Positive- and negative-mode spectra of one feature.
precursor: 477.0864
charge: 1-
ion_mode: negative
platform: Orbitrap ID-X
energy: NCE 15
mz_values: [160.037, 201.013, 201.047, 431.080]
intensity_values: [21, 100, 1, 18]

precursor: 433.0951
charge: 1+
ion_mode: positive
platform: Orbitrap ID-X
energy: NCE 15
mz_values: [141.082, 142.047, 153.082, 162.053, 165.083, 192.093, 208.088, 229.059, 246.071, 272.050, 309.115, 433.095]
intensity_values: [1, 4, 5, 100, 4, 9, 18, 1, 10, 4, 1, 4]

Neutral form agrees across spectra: 432.0882 from 477.0864 as [M+HCOO]-; 432.0878 from 433.0951 as [M+H]+.
Question: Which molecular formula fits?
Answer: C17H16F4N4O3S
Question: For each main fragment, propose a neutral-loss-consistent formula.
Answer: from the [M+H]+ precursor, 272.050 C10H11FN3O3S+; 208.088 C10H11FN3O+; 192.093 C10H11FN3+; 162.053 C7H7F3N+; 153.082 C8H10FN2+
Question: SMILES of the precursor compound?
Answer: CN1c2ccc(F)cc2N(CCNC(=O)Nc2ccccc2C(F)(F)F)S1(=O)=O
